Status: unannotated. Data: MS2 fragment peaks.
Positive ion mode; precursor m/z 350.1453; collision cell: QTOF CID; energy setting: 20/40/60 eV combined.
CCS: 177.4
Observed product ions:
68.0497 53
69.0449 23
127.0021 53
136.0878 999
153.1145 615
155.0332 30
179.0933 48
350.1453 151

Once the [M+H]+ adduct is accounted for, M = 350.1453 - 1.0073 = 349.1380 Da.
Accurate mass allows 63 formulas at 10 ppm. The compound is C16H20FN5OS (+2.2 ppm, 9 rings plus double bonds).
Explaining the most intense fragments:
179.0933 C8H11N4O+, loss of C8H10FNS
127.0021 C6H4FS+, loss of C10H17N5O
68.0497 C4H6N+, loss of C12H15FN4OS
Answer: C16H20FN5OS, n12nc(C)nc1C(NC(=O)NCCSc1ccccc1F)CCC2
